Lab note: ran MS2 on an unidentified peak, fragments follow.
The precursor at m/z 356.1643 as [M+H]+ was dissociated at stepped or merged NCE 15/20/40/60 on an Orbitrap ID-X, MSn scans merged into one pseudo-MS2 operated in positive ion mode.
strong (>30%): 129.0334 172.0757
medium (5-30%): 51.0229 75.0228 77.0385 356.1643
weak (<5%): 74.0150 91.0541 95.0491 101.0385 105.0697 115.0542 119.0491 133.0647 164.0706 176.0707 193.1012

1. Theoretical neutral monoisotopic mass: 355.1572
2. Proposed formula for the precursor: C24H22NO2+
3. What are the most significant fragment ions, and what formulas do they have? 172.0757 C11H10NO+, 129.0334 C9H5O+, 75.0228 C6H3+
4. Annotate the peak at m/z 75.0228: C6H3+
5. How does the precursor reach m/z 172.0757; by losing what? C13H12O
6. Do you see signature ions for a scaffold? 91.0541 = benzyl/tropylium, 77.0385 = phenyl
7. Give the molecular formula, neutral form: C24H21NO2
8. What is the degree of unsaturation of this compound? 15
9. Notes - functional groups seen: amide, benzene ring, alkyne
10. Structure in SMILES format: O=C(C#Cc1ccccc1)NCCOc1ccccc1Cc1ccccc1
